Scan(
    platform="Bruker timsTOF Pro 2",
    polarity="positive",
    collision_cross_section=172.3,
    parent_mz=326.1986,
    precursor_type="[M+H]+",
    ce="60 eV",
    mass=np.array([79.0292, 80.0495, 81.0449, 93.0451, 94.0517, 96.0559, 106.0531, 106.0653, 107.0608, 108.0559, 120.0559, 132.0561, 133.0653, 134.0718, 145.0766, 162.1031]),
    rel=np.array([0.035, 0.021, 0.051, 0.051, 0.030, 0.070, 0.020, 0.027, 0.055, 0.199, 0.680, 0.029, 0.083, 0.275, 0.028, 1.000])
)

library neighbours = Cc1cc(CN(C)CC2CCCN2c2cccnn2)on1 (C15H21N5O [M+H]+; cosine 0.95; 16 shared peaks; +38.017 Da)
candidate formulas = C15H32FNOS2 (+1.2 ppm), C14H31NO5S (-3.0 ppm), C18H23N5O (+3.3 ppm), C10H27N7O3S (+5.3 ppm), C15H27N5OS (-7.1 ppm); 19 CHNOPSFCl formulas within 10 ppm
formula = C18H23N5O
fragments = 162.1031 C9H12N3+, 134.0718 C7H8N3+, 120.0559 C6H6N3+
smiles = CN(CC1CCCN1c1cccnn1)C(C(N)=O)c1ccccc1
